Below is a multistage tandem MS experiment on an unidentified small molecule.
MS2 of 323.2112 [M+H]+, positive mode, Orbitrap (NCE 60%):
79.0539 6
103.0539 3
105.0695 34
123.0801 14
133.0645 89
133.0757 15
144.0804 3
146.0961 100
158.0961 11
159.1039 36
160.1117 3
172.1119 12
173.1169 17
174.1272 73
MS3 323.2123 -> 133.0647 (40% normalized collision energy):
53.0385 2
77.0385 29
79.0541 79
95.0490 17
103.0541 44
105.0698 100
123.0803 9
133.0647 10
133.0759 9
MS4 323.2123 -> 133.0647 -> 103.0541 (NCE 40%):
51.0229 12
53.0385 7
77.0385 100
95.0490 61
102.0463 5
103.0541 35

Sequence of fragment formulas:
C21H27N2O+ -(C12H18N2)-> C9H9O+ -(CH2O)-> C8H7+
Molecular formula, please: C21H26N2O
Write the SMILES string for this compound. Cc1ccc(C(=O)NCCc2ccc3c(c2)CCCN3C)cc1C
